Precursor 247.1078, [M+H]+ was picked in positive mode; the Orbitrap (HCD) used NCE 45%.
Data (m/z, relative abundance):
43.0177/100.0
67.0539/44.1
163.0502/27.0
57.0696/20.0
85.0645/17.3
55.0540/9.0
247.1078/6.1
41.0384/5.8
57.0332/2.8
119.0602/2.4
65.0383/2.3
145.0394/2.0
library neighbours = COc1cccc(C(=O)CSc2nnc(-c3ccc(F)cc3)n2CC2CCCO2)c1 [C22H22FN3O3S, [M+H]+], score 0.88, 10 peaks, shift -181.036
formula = C13H14N2O3
fragments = 163.0502 C8H7N2O2+, 85.0645 C5H9O+, 67.0539 C5H7+, 57.0696 C4H9+, 43.0177 C2H3O+
smiles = O=C(O)c1ccc2c(c1)ncn2CC1CCCO1
